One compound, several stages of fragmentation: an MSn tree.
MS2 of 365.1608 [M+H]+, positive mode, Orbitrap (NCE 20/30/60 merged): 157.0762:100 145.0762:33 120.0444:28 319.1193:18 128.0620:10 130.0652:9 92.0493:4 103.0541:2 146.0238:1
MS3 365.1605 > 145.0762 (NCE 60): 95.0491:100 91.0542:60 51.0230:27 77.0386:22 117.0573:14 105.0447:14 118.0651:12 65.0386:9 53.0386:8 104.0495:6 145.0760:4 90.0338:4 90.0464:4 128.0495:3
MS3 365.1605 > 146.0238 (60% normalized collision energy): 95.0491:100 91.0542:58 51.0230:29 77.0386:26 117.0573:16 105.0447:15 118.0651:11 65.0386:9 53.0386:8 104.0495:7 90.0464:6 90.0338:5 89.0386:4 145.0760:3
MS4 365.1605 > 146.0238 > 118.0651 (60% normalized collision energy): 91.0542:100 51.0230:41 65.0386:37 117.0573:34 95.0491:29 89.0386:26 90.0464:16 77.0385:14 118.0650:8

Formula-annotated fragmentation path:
C20H21N4O3+ -(C11H12N2O3)-> C9H9N2+
C20H21N4O3+ -(C12H17N3O)-> C8H4NO2+
MolecularFormula: C20H20N4O3. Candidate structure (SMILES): c1(NC(=O)NCc2ccc(-n3cccn3)cc2)ccc(C(=O)OCC)cc1.
